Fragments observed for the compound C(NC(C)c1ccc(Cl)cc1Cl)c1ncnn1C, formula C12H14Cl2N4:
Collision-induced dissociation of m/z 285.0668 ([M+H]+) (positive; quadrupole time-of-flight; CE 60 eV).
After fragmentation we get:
75.0236 25 C6H3+
84.0564 20 C3H6N3+
96.0563 8 C4H6N3+
101.0391 73 C8H5+
102.0468 100 C8H6+
129.0451 6
137.0158 23 C8H6Cl+
138.0233 12 C8H7Cl+
Ion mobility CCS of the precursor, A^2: 160.1
